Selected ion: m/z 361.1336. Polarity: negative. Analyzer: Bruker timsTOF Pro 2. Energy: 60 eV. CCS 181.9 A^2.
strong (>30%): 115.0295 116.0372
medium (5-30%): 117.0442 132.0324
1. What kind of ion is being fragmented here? [M-H]-
2. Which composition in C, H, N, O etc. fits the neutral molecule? C17H22N4O3S
3. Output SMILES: CC(=O)N(CC1CCCN1S(=O)(=O)c1c[nH]c2ncccc12)C1CC1
